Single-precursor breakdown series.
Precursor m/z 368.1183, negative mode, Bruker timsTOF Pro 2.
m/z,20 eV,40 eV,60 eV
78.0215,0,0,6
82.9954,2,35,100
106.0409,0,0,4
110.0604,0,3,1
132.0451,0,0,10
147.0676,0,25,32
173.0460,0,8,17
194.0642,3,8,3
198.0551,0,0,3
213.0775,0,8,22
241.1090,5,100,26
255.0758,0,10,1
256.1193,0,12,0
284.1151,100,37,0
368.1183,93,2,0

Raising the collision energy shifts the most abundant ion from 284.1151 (C14H14N5O2-) to 82.9954 (C4H3S-).
Adduct	[M-H]-
Formula	C18H19N5O2S
Smiles	Cc1nc2ccc(NC(=O)C3CCCCN3C(=O)c3cccs3)cn2n1
